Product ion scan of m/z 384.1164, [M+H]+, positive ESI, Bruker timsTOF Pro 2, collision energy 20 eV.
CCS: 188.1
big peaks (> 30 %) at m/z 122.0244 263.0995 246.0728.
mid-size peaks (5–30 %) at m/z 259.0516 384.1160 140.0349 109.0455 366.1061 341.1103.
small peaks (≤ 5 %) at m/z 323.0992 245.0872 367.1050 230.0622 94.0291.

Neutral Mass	383.1081
Precursor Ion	C20H16F2N3O3+
Formula	C20H15F2N3O3
Smiles	NC(=O)c1ccc(NC(=O)c2cccnc2OCc2ccccc2F)cc1F
